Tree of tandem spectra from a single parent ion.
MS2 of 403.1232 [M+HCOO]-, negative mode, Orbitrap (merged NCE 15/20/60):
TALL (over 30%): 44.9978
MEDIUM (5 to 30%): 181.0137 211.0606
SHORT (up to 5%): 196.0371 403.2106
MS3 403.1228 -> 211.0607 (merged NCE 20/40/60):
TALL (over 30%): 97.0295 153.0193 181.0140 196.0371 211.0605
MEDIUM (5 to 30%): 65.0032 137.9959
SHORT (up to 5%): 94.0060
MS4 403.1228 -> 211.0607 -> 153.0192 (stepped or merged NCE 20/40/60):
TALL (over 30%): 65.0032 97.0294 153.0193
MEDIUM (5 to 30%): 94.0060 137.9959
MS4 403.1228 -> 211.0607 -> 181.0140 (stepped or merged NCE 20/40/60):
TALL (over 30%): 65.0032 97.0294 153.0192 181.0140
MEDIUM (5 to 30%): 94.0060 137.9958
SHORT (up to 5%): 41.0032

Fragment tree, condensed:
C17H23O11- -(C7H12O6)-> C10H11O5- -(C3H6O)-> C7H5O4-
C17H23O11- -(C7H12O6)-> C10H11O5- -(C2H6)-> C8H5O5-
formula: C16H22O9
np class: Terpenoids > Monoterpenoids
smiles: COC(=O)c1cc(OC)c(OC2OC(C)C(O)C(O)C2O)c(OC)c1
name: 3,5-Dimethoxy-4-[(alpha-L-rhamnopyranosyl)oxy]benzoic acid methyl ester
